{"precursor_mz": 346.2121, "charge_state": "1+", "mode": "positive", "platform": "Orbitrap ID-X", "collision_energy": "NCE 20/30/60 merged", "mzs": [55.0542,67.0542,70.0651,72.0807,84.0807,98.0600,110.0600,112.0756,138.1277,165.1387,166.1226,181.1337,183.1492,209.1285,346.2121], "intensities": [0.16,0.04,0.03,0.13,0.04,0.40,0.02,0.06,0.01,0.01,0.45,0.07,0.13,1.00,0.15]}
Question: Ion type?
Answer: [M+H]+
Question: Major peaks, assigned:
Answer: 209.1285 C11H17N2O2+, 166.1226 C10H16NO+, 98.0600 C5H8NO+
Question: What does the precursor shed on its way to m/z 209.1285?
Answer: C8H11NO
Question: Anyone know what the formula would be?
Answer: C19H27N3O3
Question: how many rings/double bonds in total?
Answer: 8
Question: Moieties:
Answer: amide; phenol; urea; benzene ring; piperidine; pyrrolidine
Question: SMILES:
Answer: O=C(NCCc1cccc(O)c1)N1CCC(C(=O)N2CCCC2)CC1
